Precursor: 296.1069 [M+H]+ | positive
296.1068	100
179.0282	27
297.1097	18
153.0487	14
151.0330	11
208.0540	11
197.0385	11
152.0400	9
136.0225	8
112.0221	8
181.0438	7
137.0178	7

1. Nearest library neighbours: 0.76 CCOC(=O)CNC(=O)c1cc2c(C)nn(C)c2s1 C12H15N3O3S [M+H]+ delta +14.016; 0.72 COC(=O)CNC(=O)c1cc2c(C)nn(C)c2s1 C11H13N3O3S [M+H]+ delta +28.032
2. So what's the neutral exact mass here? 295.0991
3. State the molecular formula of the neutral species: C13H17N3O3S
4. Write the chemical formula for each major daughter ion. 208.0540 C9H10N3OS+, 179.0282 C8H7N2OS+, 153.0487 C7H9N2S+, 152.0400 C7H8N2S+, 151.0330 C7H7N2S+
5. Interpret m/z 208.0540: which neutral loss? C4H8O2
6. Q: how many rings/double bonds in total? 7
7. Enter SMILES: Cc1nn(C)c2sc(C(=O)N(CC(=O)O)C(C)C)cc12
8. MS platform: Bruker timsTOF Pro 2
9. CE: 20/40/60 eV combined
10. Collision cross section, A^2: 171.1
